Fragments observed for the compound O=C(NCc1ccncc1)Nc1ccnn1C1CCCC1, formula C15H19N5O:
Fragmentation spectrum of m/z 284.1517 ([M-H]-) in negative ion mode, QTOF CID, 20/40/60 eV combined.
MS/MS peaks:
> 30 % | 82.0416 [C3H4N3-] 150.1038 [C8H12N3-]
5–30 % | 105.0457 [C6H5N2-] 133.0406 [C7H5N2O-] 284.1515 [C15H18N5O-]
Collision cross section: 173.7
